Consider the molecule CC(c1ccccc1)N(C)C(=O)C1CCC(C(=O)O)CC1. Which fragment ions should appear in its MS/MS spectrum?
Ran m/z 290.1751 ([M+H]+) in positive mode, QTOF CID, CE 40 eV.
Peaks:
mz[77.0393] = 8
mz[79.0549] = 13
mz[81.0707] = 14
mz[103.0549] = 9
mz[105.0704] = 100
mz[109.0656] = 7
mz[168.1024] = 7
mz[186.1131] = 12
